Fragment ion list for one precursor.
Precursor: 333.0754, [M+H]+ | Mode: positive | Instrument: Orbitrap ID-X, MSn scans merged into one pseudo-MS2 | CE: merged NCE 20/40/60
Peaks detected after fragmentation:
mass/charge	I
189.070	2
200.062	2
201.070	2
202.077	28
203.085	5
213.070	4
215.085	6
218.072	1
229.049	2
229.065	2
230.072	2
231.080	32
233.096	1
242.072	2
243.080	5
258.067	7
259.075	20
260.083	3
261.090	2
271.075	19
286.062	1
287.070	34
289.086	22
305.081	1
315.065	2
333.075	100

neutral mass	332.0685
precursor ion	C20H13O5+
fragments	289.086 C19H13O3+, 287.070 C19H11O3+, 271.075 C19H11O2+, 259.075 C18H11O2+, 258.067 C18H10O2+
neutral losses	CO2 (carbon dioxide) to 289.086, CH2O2 (formic acid (or H2O + CO)) to 287.070
formula	C20H12O5
rdbe	15
class	Benzopyrans / 1-benzopyrans
groups	lactone; phenol; benzene ring
smiles	O=C1OC2(c3ccc(O)cc3Oc3cc(O)ccc32)c2ccccc21
name	fluorescein
